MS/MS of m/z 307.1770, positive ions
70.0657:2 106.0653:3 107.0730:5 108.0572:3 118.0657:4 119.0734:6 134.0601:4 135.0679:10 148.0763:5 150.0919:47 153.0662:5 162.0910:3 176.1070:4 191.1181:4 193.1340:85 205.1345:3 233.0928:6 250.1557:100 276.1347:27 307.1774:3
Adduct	[M+H]+
Neutral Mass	306.1692
Formula	C15H22N4O3
Rdbe	7
Smiles	CNC(=O)NCC(=O)N1CCN(c2cccc(OC)c2)CC1
Instrument	Bruker timsTOF Pro 2
Collision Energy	stepped 20/40/60 eV
Ccs	168.0
